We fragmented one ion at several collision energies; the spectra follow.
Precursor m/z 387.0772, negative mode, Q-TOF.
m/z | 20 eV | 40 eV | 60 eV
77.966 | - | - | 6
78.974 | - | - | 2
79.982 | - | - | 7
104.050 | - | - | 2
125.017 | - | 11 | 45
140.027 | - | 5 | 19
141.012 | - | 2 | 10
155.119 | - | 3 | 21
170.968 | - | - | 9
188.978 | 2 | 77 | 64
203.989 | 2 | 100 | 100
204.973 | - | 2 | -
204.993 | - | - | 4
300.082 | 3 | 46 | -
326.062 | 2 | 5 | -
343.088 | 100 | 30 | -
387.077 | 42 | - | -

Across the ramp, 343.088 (C15H20ClN2O3S-) is the base peak at the low end and 203.989 (C7H7ClNO2S-) at the high end.
1. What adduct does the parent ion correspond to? [M-H]-
2. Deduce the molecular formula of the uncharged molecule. C16H21ClN2O5S
3. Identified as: 3-{[4-(carbamoylmethyl)azepan-1-yl]sulfonyl}-5-chloro-2-methylbenzoic acid
4. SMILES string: Cc1c(C(=O)O)cc(Cl)cc1S(=O)(=O)N1CCCC(CC(N)=O)CC1
